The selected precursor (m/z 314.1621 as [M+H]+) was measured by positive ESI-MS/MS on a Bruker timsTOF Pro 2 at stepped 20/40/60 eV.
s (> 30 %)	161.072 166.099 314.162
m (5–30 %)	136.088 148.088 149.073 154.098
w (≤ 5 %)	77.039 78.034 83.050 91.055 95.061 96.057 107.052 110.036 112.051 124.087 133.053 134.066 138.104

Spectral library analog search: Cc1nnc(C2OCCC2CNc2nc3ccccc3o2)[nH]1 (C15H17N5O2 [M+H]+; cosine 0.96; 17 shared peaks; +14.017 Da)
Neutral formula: C16H19N5O2
Putative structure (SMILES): Cc1ccc2oc(NCC3CCOC3c3nnc(C)[nH]3)nc2c1
